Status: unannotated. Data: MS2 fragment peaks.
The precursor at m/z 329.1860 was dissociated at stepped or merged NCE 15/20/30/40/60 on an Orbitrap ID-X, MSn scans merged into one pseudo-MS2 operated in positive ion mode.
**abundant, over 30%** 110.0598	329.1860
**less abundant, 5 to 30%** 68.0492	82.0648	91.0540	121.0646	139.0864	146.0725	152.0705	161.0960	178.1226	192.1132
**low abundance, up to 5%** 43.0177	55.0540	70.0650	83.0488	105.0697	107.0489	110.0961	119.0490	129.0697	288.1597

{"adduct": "[M+H]+", "formula": "C19H24N2O3", "smiles": "COc1ccc(C2CCN(C(=O)CCc3c(C)noc3C)C2)cc1"}
